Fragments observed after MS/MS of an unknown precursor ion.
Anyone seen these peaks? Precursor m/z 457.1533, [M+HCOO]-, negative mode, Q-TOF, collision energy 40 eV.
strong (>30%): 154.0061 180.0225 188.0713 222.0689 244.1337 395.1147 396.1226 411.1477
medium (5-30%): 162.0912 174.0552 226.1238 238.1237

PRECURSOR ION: C24H26ClN2O5-
FRAGMENTS: 411.1477 C23H24ClN2O3-, 396.1226 C22H21ClN2O3-, 395.1147 C22H20ClN2O3-, 244.1337 C15H18NO2-, 222.0689 C12H13ClNO-, 188.0713 C11H10NO2-, 180.0225 C9H7ClNO-, 154.0061 C7H5ClNO-
NEUTRAL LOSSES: CH2O2 (formic acid from the adduct) to 411.1477
FORMULA: C23H25ClN2O3
RDBE: 12
GROUPS: amide; methoxy; benzene ring; piperidine; aryl chloride
SMILES: COc1cccc(C2(NC(=O)C3CCCN(C(=O)c4ccc(Cl)cc4)C3)CC2)c1
